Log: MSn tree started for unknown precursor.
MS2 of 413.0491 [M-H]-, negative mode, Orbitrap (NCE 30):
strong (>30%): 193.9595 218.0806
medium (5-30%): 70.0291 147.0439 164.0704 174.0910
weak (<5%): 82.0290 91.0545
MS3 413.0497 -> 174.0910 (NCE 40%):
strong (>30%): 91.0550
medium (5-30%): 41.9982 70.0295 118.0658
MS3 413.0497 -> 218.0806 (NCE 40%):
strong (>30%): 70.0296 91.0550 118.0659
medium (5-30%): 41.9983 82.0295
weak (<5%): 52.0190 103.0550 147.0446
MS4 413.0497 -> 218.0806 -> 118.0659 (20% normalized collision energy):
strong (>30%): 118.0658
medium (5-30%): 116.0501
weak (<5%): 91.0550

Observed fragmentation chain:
C20H18BrN2O3- -(C8H6BrN)-> C12H12NO3- -(C4H4O3)-> C8H8N-
FORMULA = C20H19BrN2O3
CLASS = Amino acids, peptides, and analogues
SMILES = O=C(CCn1ccc2ccc(Br)cc21)NC(Cc1ccccc1)C(=O)O
